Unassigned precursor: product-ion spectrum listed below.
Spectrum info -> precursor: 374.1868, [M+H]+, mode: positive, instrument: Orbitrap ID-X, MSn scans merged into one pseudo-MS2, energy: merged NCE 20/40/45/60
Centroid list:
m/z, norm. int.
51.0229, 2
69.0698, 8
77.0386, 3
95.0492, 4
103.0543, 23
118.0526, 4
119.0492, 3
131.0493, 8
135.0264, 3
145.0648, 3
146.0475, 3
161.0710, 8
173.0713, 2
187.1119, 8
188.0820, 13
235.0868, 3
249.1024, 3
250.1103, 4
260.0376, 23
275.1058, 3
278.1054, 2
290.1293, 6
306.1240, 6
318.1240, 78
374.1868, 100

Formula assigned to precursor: C23H24N3O2+. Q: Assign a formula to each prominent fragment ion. 318.1240 C19H16N3O2+; 290.1293 C18H16N3O+; 131.0493 C9H7O+; 103.0543 C8H7+; 69.0698 C5H9+. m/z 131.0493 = C9H7O+. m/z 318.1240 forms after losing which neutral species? C4H8. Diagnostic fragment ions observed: 77.0386 = phenyl. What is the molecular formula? C23H23N3O2. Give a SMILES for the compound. COc1ccc(-n2nc(-c3ccc4c(c3)CCC(C)(C)O4)cc2CC#N)cc1.
